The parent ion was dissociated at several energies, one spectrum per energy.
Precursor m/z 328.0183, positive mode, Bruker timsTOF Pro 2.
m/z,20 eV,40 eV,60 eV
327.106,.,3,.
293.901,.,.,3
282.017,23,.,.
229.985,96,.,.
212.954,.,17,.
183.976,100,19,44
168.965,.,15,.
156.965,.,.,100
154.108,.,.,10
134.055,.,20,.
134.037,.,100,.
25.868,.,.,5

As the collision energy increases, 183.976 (C7H7BrN+) gives way to 156.965 (C6H6Br+) as the dominant ion.
{"adduct": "[M+H]+", "formula": "C13H14BrNO4", "smiles": "C1OCCC1C(=O)NC(C(=O)O)c1ccccc1Br"}
